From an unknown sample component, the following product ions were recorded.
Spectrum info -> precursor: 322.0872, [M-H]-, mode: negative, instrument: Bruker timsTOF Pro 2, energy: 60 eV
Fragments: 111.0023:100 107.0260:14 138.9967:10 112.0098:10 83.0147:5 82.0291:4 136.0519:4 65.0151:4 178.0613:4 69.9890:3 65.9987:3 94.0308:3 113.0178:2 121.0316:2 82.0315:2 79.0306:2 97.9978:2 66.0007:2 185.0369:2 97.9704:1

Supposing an [M-H]- ion, M works out to 322.0872 + 1.0073 = 323.0945 Da.
Taking C14H17N3O4S from the 63 candidates at 10 ppm (+1.5 ppm error, RDBE 8).
Reading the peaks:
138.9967 C5H3N2OS-, loss of C9H13NO3
112.0098 C4H4N2S-, loss of C10H12NO4
111.0023 C4H3N2S-, loss of C10H13NO4
107.0260 C5H3N2O-, loss of C9H13NO3S
82.0291 C4H4NO-, loss of C10H12N2O3S
Substructure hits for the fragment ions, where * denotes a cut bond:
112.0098 *Nc1nc(C)c(*)s1
111.0023 *Nc1nc(C)c(*)s1
82.0291 *c1noc(C)c1*
Record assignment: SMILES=CCOC(=O)c1sc(NC(=O)c2c(CC)noc2C)nc1C; formula=C14H17N3O4S
